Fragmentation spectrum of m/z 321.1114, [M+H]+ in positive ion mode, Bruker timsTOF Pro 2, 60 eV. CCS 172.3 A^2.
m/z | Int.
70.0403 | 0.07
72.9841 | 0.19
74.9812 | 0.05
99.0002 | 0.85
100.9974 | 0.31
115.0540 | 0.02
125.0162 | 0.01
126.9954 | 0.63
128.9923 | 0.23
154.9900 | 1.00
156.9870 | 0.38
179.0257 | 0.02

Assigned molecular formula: C15H17ClN4O2
Canonical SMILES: CC(C)Oc1ccc(Cl)cc1C(=O)N1CC(n2ccnn2)C1
